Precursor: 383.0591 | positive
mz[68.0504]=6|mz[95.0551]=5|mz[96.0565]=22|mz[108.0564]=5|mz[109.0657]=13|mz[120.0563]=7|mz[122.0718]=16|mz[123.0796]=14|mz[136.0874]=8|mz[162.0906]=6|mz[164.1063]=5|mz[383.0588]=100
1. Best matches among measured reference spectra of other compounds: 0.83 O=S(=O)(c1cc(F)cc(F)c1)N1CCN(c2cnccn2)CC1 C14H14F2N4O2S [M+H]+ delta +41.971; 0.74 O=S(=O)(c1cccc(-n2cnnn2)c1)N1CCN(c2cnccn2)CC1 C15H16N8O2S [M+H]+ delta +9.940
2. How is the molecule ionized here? [M+H]+
3. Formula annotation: C15H15ClN4O4S
4. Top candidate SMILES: O=C(O)c1cc(Cl)cc(S(=O)(=O)N2CCN(c3cnccn3)CC2)c1
5. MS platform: Bruker timsTOF Pro 2
6. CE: stepped 20/40/60 eV
